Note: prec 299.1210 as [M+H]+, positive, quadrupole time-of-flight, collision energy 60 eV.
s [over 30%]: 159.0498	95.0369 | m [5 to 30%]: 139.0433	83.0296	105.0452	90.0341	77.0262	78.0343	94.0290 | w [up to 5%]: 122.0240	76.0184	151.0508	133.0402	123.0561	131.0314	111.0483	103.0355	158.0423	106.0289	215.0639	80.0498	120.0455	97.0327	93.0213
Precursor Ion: C14H17F2N2O3+
Formula: C14H16F2N2O3
Smiles: O=C(c1ccnc(OCC(F)F)c1)N1CC(O)(C2CC2)C1
